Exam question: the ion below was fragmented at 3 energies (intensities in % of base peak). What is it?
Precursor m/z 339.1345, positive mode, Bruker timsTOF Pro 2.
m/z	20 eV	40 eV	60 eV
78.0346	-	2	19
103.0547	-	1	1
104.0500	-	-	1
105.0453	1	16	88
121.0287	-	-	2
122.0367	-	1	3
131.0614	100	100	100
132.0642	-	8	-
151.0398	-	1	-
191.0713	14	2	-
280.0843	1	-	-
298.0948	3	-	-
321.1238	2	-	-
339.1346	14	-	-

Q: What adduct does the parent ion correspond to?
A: [M+H]+
Q: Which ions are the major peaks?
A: 191.0713 C11H11O3+; 131.0614 C8H7N2+
Q: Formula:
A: C19H18N2O4
Q: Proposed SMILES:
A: C=CCOc1ccc(C(=O)OCc2cn3ccccc3n2)cc1OC
Q: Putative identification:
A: {imidazo[1,2-a]pyridin-2-yl}methyl 3-methoxy-4-(prop-2-en-1-yloxy)benzoate
